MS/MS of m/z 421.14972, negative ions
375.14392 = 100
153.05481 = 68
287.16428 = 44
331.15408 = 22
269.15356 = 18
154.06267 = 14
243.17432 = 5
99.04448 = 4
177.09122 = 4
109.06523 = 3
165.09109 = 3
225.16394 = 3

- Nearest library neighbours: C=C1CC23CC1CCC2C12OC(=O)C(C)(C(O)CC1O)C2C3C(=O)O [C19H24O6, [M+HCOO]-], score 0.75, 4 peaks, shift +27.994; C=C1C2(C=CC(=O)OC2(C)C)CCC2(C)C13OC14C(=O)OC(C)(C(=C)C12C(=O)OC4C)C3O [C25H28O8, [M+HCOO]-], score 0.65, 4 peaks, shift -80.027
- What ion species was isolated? [M+HCOO]-
- Formula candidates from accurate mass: C14H25FN6OS2 (0.0 ppm), C21H23ClF2N2 (-0.7 ppm), C15H31Cl2FN2OS (-0.8 ppm), C20H24O7 (-1.8 ppm); 56 CHNOPSFCl formulas within 5 ppm
- Deduce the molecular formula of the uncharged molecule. C20H24O7
- Determine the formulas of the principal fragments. 375.14392 C20H23O7-; 331.15408 C19H23O5-; 287.16428 C18H23O3-; 269.15356 C18H21O2-; 153.05481 C8H9O3-
- Identify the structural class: Lipids and lipid-like molecules > Prenol lipids
- Proposed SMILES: C12(O)CCC(C(=O)O)=CCC13CCC2C(C)(C=CC=C(C)C(=O)O)OC3=O
- Name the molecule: Demethoxydeacetoxypseudolaric acid b
- Instrument: Orbitrap ID-X
- Energy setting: 20% (normalized)
